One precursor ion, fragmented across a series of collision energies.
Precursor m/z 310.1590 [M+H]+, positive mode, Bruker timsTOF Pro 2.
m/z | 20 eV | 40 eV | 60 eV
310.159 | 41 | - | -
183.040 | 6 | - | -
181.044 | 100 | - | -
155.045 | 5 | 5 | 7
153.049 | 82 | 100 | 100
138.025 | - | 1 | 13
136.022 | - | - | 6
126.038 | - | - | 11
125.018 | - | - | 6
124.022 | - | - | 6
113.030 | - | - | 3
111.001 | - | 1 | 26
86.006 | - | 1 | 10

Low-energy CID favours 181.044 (C8H9N2OS+), whereas high-energy CID favours 153.049 (C7H9N2S+).
Main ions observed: 181.044 C8H9N2OS+; 153.049 C7H9N2S+; 138.025 C6H6N2S+; 126.038 C6H8NS+; 111.001 C4H3N2S+
Composition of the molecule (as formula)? C15H23N3O2S
What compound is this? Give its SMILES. CCN(CC1CCOC1)C(=O)C1CCCN1c1nccs1
